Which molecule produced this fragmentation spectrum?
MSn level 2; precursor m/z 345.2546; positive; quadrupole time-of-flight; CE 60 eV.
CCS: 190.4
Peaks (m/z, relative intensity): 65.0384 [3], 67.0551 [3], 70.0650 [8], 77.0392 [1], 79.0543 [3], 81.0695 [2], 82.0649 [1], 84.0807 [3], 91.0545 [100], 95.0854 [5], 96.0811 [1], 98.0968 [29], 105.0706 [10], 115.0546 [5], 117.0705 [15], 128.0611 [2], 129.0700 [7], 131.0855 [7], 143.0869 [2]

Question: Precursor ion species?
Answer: [M+H]+
Question: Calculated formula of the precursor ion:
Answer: C21H33N2O2+
Question: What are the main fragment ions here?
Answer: 117.0705 C9H9+, 105.0706 C8H9+, 98.0968 C6H12N+, 91.0545 C7H7+, 70.0650 C4H8N+
Question: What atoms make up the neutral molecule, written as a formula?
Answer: C21H32N2O2
Question: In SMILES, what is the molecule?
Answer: CN(CC(=O)O)C1CCN(CC2CCC(c3ccccc3)CC2)CC1
